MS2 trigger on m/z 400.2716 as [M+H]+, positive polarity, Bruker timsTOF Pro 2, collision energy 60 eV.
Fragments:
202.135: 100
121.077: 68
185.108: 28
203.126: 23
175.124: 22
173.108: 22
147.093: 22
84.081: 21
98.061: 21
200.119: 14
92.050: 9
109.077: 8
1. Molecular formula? C22H33N5O2
2. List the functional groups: amide; aniline nitrogen; urea; pyridine; piperidine; pyrrolidine
3. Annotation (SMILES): Cc1ccc(N2CCC(C(=O)NC3CCCN(C(=O)N4CCCC4)C3)CC2)nc1
